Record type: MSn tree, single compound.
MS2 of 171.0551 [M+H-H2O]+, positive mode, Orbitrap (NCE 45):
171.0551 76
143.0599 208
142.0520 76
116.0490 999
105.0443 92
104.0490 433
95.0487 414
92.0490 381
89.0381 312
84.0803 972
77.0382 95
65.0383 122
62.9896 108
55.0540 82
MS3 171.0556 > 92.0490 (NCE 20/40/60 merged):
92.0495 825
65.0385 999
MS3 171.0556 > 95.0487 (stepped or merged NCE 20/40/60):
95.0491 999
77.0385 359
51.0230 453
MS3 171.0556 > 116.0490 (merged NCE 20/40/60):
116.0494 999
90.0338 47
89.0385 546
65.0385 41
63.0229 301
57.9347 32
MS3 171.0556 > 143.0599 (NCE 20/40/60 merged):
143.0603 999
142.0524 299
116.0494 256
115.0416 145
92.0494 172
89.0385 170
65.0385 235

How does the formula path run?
C10H7N2O+ -(C2HNO)-> C8H6N+
C10H7N2O+ -(CO)-> C9H7N2+
1. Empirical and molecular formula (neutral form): C10H8N2O2
2. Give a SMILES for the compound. C(=O)(O)c1cn(-c2ccccc2)cn1
